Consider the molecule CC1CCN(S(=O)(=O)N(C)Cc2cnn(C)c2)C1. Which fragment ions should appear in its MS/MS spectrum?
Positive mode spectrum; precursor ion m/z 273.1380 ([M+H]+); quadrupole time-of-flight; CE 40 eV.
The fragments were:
- >30%: 95.061 [C5H7N2+], 124.087 [C6H10N3+]
- 5-30%: 83.061 [C4H7N2+], 84.082 [C5H10N+], 108.012 [C2H6NO2S+], 110.072 [C5H8N3+], 148.043 [C5H10NO2S+]
- <5%: 82.066 [C5H8N+]
Ion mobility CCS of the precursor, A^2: 166.0
